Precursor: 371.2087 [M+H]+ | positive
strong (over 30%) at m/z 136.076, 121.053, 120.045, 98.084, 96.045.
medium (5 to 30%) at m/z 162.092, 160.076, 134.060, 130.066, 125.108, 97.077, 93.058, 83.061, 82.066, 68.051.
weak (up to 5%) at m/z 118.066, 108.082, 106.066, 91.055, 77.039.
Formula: C20H26N4O3
Fragments: 160.076 C10H10NO+; 136.076 C8H10NO+; 134.060 C8H8NO+; 120.045 C7H6NO+; 98.084 C5H10N2+; 97.077 C5H9N2+; 96.045 C5H6NO+; 83.061 C4H7N2+
Groups: lactam, methoxy, tertiary amine, benzene ring, piperazine
Smiles: COc1ccccc1N1CCC(N2CCN(Cc3cc(C)no3)CC2)C1=O
Instrument: Bruker timsTOF Pro 2
Collision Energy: 60 eV
Ccs: 186.1
